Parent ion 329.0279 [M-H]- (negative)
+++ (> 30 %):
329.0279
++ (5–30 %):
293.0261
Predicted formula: C14H16Cl2N2OS. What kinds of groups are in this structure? amide; benzene ring; aryl chloride. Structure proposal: O=C(NC(=S)N1CCCCCC1)c1ccc(Cl)cc1Cl. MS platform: Orbitrap ID-X. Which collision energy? NCE 15/20/60 merged.
